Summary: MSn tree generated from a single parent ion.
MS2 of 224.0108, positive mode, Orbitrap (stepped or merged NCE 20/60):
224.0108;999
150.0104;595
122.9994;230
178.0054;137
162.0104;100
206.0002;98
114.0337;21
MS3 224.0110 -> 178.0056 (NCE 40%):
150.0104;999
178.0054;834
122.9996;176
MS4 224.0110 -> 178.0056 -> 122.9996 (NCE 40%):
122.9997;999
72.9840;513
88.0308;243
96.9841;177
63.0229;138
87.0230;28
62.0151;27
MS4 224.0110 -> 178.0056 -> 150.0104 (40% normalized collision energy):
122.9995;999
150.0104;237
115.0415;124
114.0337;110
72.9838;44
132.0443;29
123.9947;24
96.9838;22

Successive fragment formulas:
C10H7ClNO3+ -(CH2O2)-> C9H5ClNO+ -(C2HNO)-> C7H4Cl+
C10H7ClNO3+ -(CH2O2)-> C9H5ClNO+ -(CO)-> C8H5ClN+
Adduct: [M+H]+
Formula: C10H6ClNO3
Smiles: O=C(O)c1c[nH]c2ccc(Cl)cc2c1=O
